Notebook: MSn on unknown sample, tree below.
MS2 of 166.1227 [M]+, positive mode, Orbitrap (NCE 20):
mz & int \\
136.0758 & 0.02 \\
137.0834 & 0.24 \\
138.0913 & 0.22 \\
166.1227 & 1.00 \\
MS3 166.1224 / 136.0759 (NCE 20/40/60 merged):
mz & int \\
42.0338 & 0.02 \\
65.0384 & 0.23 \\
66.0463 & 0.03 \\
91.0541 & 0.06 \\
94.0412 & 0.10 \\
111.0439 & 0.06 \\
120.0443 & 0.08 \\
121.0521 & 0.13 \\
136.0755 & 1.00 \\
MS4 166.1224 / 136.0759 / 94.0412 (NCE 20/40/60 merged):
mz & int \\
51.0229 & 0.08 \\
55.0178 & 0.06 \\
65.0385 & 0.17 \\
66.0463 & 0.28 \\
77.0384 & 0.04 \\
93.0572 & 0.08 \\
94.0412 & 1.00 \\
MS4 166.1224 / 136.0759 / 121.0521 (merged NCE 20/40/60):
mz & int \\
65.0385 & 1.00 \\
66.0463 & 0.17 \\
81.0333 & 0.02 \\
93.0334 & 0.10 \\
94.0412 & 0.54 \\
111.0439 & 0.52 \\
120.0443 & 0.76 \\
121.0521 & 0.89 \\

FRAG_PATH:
C10H16NO+, minus C2H6 gives C8H10NO+, minus C2H4N gives C6H6O+
C10H16NO+, minus C2H6 gives C8H10NO+, minus CH3 gives C7H7NO+
Formula: C10H16NO+
Smiles: CC[N+](C)(C)c1cccc(O)c1
Name: edrophonium
